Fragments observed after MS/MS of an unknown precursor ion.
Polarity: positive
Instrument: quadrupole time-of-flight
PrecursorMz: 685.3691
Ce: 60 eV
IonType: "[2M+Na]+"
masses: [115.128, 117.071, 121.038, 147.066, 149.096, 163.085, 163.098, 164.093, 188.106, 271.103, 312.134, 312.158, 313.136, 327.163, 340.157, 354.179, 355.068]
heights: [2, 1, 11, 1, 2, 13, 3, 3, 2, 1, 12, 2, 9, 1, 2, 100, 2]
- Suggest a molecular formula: C18H25N3O3
- Substructure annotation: methoxy; urea; benzene ring
- Structure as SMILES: COc1ccc(C)cc1C(C)NC(=O)NCc1cc(C(C)C)no1
- Title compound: 1-[1-(2-methoxy-5-methylphenyl)ethyl]-3-{[3-(propan-2-yl)-1,2-oxazol-5-yl]methyl}urea
